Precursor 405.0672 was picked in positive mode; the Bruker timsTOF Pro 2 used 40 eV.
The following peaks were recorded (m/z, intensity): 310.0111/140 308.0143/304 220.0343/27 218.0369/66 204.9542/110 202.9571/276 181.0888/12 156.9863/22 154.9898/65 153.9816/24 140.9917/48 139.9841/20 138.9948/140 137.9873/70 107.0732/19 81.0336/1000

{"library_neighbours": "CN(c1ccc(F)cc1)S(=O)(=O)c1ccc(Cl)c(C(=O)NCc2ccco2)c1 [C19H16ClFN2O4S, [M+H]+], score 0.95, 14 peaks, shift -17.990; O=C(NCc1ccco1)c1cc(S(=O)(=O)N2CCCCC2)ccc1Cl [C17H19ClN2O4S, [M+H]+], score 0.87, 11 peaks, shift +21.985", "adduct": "[M+H]+", "formula": "C19H17ClN2O4S", "precursor_ion": "C19H18ClN2O4S+", "smiles": "CN(c1ccccc1)S(=O)(=O)c1ccc(Cl)c(C(=O)NCc2ccco2)c1"}
